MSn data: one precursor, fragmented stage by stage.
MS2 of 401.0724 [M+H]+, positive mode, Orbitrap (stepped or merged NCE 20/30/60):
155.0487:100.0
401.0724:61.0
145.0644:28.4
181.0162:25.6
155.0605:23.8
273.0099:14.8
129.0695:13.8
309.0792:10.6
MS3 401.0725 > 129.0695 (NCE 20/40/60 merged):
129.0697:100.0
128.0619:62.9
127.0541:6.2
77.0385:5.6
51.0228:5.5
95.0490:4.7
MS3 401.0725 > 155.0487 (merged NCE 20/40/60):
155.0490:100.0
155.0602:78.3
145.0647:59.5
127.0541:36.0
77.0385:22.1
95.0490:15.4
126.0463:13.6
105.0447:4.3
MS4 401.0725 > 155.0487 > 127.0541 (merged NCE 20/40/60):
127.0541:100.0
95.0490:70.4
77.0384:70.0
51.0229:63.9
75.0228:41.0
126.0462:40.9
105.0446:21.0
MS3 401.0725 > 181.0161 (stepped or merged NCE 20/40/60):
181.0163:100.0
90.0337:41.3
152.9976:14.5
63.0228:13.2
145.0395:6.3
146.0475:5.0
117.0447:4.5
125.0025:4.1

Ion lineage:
C20H18ClN2O3S+ -(C10H9ClN2O3S)-> C10H9+
C20H18ClN2O3S+ -(C12H12O2S)-> C8H6ClN2O+
Formula: C20H17ClN2O3S
Smiles: S1(=O)(=O)CCCN1c1cc(NC(=O)c2cccc3ccccc23)ccc1Cl
